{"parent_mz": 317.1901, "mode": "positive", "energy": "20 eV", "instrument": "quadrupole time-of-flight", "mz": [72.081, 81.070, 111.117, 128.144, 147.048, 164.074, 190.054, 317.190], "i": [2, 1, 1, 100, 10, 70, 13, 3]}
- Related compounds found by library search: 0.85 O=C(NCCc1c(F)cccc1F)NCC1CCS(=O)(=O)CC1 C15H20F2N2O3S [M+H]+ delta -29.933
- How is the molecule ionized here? [M+H]+
- Theoretical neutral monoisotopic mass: 316.1821
- Elemental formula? C15H28N2O3S
- Determine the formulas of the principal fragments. 190.054 C7H12NO3S+; 164.074 C6H14NO2S+; 147.048 C6H11O2S+; 128.144 C8H18N+
- What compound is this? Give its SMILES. N(C(=O)NC1CCC(C)S(=O)(=O)C1)C1CC1CC(C)(C)C
